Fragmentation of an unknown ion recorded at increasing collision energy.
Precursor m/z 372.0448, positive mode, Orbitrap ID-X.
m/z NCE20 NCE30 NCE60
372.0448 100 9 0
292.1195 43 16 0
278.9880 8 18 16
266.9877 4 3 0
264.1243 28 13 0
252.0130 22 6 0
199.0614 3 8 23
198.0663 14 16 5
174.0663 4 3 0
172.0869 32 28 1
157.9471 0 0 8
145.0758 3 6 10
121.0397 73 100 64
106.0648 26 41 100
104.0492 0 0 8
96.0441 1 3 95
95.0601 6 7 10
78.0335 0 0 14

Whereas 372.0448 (C16H15BrN5O+) is the most intense fragment under gentle conditions, 106.0648 (C7H8N+) prevails under harsh ones.
1. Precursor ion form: [M+H]+
2. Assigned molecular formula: C16H14BrN5O
3. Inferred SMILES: O=c1c(Br)c(NCCc2ccccn2)cnn1-c1ccccn1
